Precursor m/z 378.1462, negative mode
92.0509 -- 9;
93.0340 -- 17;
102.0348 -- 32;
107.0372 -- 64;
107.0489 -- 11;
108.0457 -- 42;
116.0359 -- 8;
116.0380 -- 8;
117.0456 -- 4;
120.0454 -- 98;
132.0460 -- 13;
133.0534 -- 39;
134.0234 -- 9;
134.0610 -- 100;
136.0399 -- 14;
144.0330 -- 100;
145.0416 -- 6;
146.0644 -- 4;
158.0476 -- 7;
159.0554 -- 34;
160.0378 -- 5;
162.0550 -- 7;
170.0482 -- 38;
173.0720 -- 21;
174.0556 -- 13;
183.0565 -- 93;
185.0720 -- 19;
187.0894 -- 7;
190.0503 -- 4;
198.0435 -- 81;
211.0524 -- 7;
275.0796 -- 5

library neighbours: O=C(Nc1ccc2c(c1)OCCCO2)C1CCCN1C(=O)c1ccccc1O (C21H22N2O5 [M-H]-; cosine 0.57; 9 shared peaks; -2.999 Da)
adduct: [M-H]-
neutral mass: 379.1532
formula: C21H21N3O4
smiles: Cn1c(CCC(=O)Nc2ccc3c(c2)OCCCO3)nc2ccccc2c1=O
instrument: Bruker timsTOF Pro 2
collision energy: 60 eV
ccs: 196.4
